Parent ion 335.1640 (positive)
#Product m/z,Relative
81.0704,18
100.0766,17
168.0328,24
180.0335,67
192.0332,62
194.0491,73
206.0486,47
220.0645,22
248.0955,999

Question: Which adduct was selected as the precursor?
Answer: [M+H]+
Question: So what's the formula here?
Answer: C17H23ClN4O
Question: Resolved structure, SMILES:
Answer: Cc1nc(N2CCCCC2CN2CCOCC2)c(Cl)cc1C#N
Question: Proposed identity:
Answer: 5-chloro-2-methyl-6-{2-[(morpholin-4-yl)methyl]piperidin-1-yl}pyridine-3-carbonitrile
Question: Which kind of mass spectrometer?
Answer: Bruker timsTOF Pro 2
Question: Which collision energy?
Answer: 40 eV
Question: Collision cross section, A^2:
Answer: 177.2
